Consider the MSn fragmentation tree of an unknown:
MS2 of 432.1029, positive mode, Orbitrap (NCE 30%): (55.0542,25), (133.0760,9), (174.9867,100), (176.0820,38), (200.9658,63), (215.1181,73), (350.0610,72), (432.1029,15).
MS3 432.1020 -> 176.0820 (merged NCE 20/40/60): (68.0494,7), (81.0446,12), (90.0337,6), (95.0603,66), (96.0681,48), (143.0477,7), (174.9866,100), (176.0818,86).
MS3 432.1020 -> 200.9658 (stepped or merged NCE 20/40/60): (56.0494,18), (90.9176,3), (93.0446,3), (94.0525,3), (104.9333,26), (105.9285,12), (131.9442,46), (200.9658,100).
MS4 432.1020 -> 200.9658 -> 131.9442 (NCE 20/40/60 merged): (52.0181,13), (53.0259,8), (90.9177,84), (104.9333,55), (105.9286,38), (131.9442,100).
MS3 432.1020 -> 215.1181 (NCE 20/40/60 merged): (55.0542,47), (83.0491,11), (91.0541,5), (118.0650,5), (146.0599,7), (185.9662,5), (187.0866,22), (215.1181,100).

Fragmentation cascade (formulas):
C19H23BrN5O2+ -(C10H13BrN2O)-> C9H10N3O+
C19H23BrN5O2+ -(C13H17N3O)-> C6H6BrN2O+
C19H23BrN5O2+ -(C6H8BrN3O)-> C13H15N2O+
ADDUCT	[M+H]+
FORMULA	C19H22BrN5O2
SMILES	CC(=NNC(=O)c1c(Br)c(C)nn1C)c1cccc(NC(=O)C2CCC2)c1
